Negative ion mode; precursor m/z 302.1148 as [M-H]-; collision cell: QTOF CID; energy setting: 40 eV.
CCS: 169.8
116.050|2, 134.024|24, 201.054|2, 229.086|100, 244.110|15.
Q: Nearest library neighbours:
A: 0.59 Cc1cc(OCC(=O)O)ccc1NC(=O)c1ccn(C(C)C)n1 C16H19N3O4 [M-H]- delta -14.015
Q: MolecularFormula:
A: C15H17N3O4
Q: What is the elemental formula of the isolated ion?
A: C15H16N3O4-
Q: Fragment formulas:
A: 244.110 C13H14N3O2-, 134.024 C7H4NO2-
Q: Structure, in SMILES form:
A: CCn1ccc(C(=O)N(C)c2ccc(OCC(=O)O)cc2)n1
